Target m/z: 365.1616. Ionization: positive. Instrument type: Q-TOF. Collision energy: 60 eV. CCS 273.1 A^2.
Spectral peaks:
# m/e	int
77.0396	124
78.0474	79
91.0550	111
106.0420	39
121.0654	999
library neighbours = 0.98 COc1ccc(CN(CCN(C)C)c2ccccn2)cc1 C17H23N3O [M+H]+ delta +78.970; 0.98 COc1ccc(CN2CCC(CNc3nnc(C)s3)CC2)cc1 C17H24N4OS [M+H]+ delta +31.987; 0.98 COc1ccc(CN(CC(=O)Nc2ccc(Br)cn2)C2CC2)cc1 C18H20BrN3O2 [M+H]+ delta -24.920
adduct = [M+H]+
neutral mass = 364.1535
formula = C20H20N4O3
precursor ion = C20H21N4O3+
rdbe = 13
smiles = COc1ccc(CCc2nnc(-c3cnc4onc(C(C)C)c4c3)o2)cc1
